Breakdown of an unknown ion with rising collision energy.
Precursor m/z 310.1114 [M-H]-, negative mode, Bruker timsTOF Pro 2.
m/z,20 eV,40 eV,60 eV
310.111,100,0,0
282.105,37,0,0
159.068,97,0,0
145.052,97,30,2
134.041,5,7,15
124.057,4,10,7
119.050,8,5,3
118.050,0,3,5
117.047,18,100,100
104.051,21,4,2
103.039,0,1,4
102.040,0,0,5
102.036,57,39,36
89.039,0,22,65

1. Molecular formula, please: C16H14FN5O
2. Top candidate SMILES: Cc1ccc(F)cc1NC(=O)Cn1nnc(-c2ccccc2)n1
